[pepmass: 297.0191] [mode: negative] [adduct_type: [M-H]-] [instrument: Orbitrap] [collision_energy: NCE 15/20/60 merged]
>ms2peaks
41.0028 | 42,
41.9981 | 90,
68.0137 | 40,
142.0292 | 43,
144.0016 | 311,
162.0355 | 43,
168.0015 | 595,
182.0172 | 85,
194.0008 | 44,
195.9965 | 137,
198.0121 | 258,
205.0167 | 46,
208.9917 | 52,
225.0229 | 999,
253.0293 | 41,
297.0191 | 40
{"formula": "C11H8ClFN4O3", "precursor_ion": "C11H7ClFN4O3-", "fragments": "253.0293 C10H7ClFN4O-, 144.0016 C6H4ClFN-, 41.9981 CNO-, 41.0028 C2HO-", "neutral_losses": "CO2 (carbon dioxide) to 253.0293", "groups": "carboxylic acid, amide, benzene ring, aryl fluoride, aryl chloride", "smiles": "O=C(O)Cn1cc(C(=O)Nc2ccc(Cl)c(F)c2)nn1"}
